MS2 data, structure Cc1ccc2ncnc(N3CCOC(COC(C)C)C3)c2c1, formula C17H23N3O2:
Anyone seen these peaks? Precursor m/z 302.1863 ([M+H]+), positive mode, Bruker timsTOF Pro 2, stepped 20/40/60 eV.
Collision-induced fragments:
142.0652 4
143.0620 3 C9H7N2+
145.0765 12 C9H9N2+
159.0922 25
172.0874 10 C10H10N3+
186.1031 15 C11H12N3+
260.1400 11 C14H18N3O2+
302.1872 100 C17H24N3O2+
CCS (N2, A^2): 172.0
